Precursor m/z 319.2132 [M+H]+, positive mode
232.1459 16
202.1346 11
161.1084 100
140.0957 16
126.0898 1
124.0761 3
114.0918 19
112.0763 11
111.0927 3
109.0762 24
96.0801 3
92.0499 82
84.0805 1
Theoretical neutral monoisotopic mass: 318.2056
MolecularFormula: C17H26N4O2
Interpreted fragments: 232.1459 C13H18N3O+, 202.1346 C12H16N3+, 161.1084 C10H13N2+, 140.0957 C7H12N2O+, 114.0918 C6H12NO+, 112.0763 C6H10NO+, 109.0762 C6H9N2+, 92.0499 C6H6N+
Title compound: 1-[2-(morpholin-4-yl)ethyl]-3-{[(pyridin-3-yl)methyl]amino}piperidin-2-one
Structure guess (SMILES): O=C1C(NCc2cccnc2)CCCN1CCN1CCOCC1
Instrument: Bruker timsTOF Pro 2
Collision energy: 40 eV
Collision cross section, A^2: 169.2
